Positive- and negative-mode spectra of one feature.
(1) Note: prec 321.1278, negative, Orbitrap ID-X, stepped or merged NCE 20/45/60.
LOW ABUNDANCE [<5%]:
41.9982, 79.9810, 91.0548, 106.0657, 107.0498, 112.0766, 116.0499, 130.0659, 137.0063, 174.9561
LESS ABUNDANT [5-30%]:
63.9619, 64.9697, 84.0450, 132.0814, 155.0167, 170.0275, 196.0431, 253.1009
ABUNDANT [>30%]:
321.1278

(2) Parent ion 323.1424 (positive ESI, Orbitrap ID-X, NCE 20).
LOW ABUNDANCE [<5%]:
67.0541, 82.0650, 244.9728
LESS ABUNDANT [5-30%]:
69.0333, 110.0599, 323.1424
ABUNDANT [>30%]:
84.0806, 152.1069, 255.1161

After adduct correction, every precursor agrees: 322.1351 from 321.1278 as [M-H]-; 322.1351 from 323.1424 as [M+H]+.
Formula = C16H22N2O3S
Fragments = from the [M+H]+ precursor, 255.1161 C12H19N2O2S+; 152.1069 C9H14NO+; 110.0599 C6H8NO+; 84.0806 C5H10N+; 69.0333 C4H5O+
Smiles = Cc1ccccc1S(=O)(=O)NC1CCN(C(=O)C2CC2)CC1
